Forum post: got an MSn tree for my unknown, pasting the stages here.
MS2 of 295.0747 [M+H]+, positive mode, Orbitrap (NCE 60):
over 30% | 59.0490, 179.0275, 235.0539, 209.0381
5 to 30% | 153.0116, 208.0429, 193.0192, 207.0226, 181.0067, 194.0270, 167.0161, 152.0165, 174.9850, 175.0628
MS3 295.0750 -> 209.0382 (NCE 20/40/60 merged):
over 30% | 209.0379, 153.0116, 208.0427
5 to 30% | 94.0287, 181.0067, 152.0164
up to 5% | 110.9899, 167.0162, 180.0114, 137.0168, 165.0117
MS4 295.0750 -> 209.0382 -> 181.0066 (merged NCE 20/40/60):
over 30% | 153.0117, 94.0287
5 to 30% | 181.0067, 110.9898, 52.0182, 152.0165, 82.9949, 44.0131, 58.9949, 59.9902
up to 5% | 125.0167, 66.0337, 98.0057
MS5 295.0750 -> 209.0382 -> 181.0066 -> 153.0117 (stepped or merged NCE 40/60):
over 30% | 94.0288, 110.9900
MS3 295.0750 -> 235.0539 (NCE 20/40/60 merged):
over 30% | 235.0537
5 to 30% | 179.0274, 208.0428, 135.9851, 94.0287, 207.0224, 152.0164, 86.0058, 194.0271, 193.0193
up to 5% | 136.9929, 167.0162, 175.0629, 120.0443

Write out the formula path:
C13H15N2O4S+ -(C4H6O2)-> C9H9N2O2S+ -(C2H4)-> C7H5N2O2S+ -(CO)-> C6H5N2OS+
C13H15N2O4S+ -(C2H4O2)-> C11H11N2O2S+
Formula	C13H14N2O4S
Smiles	COC(C)C(=O)Nc1nc2cc3c(cc2s1)OCCO3
